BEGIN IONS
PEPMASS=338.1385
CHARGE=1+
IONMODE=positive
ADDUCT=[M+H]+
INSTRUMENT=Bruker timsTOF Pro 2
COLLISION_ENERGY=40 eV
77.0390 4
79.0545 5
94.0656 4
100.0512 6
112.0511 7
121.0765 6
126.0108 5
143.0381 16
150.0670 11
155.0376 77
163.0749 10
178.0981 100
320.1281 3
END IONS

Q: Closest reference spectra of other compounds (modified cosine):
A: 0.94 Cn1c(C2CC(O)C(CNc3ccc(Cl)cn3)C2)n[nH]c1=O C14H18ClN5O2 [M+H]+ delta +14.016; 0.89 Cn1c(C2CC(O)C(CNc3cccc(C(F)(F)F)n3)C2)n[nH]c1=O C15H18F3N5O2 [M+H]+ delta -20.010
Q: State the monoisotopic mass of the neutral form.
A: 337.1306
Q: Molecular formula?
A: C15H20ClN5O2
Q: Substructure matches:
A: alcohol; pyridine; aryl chloride
Q: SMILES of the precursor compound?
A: Cn1c(C2CC(O)C(CNc3nccc(C)c3Cl)C2)n[nH]c1=O
